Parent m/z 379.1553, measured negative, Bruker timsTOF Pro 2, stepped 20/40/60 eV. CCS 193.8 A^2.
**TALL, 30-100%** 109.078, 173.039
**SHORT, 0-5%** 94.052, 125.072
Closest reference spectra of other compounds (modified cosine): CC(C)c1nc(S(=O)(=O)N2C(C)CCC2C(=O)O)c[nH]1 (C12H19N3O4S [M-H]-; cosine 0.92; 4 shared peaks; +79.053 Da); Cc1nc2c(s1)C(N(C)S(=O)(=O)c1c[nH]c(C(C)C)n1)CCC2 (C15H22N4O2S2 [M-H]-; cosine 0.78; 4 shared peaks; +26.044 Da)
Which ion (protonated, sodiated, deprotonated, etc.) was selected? [M-H]-
Best-fit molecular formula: C16H24N6O3S
Which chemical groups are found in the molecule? lactam, sulfonamide, imidazole, pyrazole
Please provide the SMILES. CCn1nccc1N1CCCC(NS(=O)(=O)c2c[nH]c(C(C)C)n2)C1=O
Name: N-[1-(1-ethyl-1H-pyrazol-5-yl)-2-oxopiperidin-3-yl]-2-(propan-2-yl)-1H-imidazole-4-sulfonamide
